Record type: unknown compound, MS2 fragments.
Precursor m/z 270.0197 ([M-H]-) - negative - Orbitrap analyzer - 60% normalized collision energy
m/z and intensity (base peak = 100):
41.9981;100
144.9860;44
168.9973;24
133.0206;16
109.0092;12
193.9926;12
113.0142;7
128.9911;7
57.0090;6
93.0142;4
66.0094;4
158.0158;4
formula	C9H7ClFN5O2
smiles	Nc1nonc1C(=Nc1ccc(F)c(Cl)c1)NO
